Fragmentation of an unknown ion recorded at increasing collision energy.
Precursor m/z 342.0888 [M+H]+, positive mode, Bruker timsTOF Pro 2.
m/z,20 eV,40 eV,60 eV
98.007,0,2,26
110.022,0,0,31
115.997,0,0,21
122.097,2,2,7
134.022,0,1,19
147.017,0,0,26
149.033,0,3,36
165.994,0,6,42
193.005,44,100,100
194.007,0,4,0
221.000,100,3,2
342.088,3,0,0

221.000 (C7H4F3N2OS+) rules the low-energy spectrum, and 193.005 (C6H4F3N2S+) rules the high-energy one.
FRAGMENTS: 221.000 C7H4F3N2OS+; 193.005 C6H4F3N2S+; 149.033 C5H4F3N2+; 147.017 C5H2F3N2+
FORMULA: C15H14F3N3OS
SMILES: Cc1ccc(NC(=O)CSc2nccc(C(F)(F)F)n2)c(C)c1
NAME: N-(2,4-dimethylphenyl)-2-{[4-(trifluoromethyl)pyrimidin-2-yl]sulfanyl}acetamide
